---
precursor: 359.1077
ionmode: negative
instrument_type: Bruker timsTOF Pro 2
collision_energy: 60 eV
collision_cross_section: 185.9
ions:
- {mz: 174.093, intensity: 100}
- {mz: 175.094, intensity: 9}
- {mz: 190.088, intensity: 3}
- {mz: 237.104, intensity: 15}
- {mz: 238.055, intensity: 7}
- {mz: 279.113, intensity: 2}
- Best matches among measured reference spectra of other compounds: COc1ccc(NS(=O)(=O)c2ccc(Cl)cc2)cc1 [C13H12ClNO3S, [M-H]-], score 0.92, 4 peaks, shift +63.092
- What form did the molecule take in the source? [M-H]-
- What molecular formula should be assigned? C18H20N2O4S
- Annotate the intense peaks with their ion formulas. 238.055 C11H12NO3S-, 174.093 C11H12NO-
- What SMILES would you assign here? c1cc(S(=O)(=O)Nc2ccccc2OC)cc2c1N(C(C)=O)CCC2
